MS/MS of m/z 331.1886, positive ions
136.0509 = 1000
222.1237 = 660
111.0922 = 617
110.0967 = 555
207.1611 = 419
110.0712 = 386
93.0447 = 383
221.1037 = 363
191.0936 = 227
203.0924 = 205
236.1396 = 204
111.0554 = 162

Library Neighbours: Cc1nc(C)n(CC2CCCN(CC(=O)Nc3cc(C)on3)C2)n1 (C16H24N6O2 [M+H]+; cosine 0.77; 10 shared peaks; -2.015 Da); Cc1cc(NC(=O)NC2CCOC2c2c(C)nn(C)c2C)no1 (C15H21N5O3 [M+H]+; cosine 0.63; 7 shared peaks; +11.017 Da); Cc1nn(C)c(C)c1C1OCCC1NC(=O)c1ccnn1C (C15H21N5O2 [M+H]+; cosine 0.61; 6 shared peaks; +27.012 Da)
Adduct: [M+H]+
Formula: C16H22N6O2
Smiles: Cc1nccc(NC(=O)NC2CCOC2c2c(C)nn(C)c2C)n1
Instrument: Bruker timsTOF Pro 2
Collision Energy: 40 eV
Ccs: 177.6
